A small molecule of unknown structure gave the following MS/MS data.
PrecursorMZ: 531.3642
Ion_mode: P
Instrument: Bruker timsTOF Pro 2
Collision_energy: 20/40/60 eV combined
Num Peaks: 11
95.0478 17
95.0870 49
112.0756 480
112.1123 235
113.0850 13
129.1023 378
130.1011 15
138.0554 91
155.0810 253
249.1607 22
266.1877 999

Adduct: [2M+H]+
Neutral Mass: 265.1790
Precursor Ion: C28H47N6O4+
Fragments: 266.1877 C14H24N3O2+; 129.1023 C6H13N2O+; 112.0756 C6H10NO+
Formula: C14H23N3O2
Rdbe: 5
Groups: amide, urea
Smiles: NC(=O)C1CCC(NC(=O)NC2CC3CCCC32)C1
